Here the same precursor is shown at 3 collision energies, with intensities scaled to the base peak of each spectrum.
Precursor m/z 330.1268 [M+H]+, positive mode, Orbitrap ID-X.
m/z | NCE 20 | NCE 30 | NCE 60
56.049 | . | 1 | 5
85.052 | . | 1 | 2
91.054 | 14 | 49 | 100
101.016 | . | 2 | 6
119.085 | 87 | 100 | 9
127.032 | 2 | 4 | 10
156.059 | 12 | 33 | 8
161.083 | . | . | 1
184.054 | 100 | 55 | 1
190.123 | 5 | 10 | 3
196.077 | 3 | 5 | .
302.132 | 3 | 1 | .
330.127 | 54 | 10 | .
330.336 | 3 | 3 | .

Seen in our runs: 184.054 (C7H10N3OS+) tops the low-energy scan, 91.054 (C7H7+) tops the high-energy scan.
{"fragments": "184.054 C7H10N3OS+; 156.059 C6H10N3S+; 119.085 C9H11+; 91.054 C7H7+", "formula": "C17H19N3O2S", "smiles": "CCC(C(=O)N1CCN(c2nccs2)C(=O)C1)c1ccccc1"}
